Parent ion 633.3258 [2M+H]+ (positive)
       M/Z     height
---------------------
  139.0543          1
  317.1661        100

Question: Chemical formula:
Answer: C18H21FN2O2
Question: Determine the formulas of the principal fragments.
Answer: 317.1661 C18H22FN2O2+
Question: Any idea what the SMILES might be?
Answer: COc1ccc(CN(C)C(=O)c2cccc(N(C)C)c2)cc1F
Question: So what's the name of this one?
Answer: 3-(dimethylamino)-N-[(3-fluoro-4-methoxyphenyl)methyl]-N-methylbenzamide
Question: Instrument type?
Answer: Bruker timsTOF Pro 2
Question: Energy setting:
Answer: 20 eV
Question: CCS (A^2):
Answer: 247.6
